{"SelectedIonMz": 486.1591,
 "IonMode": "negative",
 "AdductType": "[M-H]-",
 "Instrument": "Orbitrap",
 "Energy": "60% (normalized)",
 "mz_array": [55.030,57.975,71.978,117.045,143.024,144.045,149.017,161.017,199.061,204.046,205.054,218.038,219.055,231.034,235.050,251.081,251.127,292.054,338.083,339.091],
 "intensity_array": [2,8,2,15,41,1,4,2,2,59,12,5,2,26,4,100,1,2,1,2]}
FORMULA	C26H25N5O3S
SMILES	COc1ccccc1C(=O)Nc1ccc(-c2nnc(SCC(=O)Nc3ccc(C)cc3)n2C)cc1
